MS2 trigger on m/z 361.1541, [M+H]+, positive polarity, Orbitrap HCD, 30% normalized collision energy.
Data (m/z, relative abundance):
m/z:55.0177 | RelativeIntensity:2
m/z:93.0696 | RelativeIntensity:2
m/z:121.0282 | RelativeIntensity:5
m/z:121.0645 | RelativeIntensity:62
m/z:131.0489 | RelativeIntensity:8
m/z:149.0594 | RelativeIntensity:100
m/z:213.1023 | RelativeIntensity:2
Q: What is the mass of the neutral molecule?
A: 360.1474
Q: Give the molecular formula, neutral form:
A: C22H20N2O3
Q: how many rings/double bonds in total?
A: 14
Q: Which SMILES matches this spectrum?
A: CCOc1ccccc1C(=O)Nc1cccc(NC(=O)c2ccccc2)c1
